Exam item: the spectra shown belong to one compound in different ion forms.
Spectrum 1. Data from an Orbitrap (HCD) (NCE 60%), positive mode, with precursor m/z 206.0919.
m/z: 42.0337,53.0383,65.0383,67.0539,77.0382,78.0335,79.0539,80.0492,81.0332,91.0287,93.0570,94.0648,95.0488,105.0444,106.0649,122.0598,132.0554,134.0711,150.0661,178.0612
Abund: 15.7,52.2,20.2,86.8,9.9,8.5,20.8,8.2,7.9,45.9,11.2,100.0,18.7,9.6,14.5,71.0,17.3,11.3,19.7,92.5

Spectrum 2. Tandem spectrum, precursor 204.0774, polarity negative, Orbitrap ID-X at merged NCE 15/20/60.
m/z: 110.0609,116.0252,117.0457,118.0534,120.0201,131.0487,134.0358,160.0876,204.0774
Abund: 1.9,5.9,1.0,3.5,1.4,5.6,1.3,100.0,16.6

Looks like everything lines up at 205.0846 from 206.0919 as [M+H]+, 205.0847 from 204.0774 as [M-H]- neutral.
Formula: C10H11N3O2
Fragments: from the [M-H]- precursor, 160.0876 C9H10N3-; 131.0487 C7H5N3-; 116.0252 C6H2N3-
Smiles: CCn1ncc2c(C(=O)O)cc(C)nc21
